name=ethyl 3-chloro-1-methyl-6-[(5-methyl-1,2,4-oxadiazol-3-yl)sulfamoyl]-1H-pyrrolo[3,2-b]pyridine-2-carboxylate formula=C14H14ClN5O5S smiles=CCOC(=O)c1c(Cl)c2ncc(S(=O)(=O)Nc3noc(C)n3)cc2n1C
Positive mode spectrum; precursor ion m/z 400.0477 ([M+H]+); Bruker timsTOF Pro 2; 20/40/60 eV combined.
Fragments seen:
{"mz": [165.0219,209.0116,210.0194,238.0506,257.9865,286.0179,372.0181,400.0482], "I": [5,9,98,32,17,6,21,100], "ann": ["","C9H6ClN2O2+","","","","","C12H11ClN5O5S+","C14H15ClN5O5S+"]}
CCS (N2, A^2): 190.0
